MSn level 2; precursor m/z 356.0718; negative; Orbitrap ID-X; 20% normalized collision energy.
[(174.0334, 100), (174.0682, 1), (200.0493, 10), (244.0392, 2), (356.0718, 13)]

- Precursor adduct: [M-H]-
- Formulas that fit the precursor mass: C14H16FN3O5S (-1.1 ppm), C7H19ClF3N7S2 (+1.9 ppm), C15H12FN7OS (-4.8 ppm); 56 CHNOPSFCl formulas within 5 ppm
- From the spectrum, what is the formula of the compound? C14H16FN3O5S
- Peak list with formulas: 200.0493 C7H10N3O2S-
- Please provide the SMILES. Cc1cnn(C)c1S(=O)(=O)NCC(Oc1ccc(F)cc1)C(=O)O
